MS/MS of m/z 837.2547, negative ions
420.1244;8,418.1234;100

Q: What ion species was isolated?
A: [2M-H]-
Q: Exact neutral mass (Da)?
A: 419.1304
Q: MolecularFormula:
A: C23H21N3O3S
Q: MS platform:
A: Bruker timsTOF Pro 2
Q: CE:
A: 40 eV
Q: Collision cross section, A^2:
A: 270.9
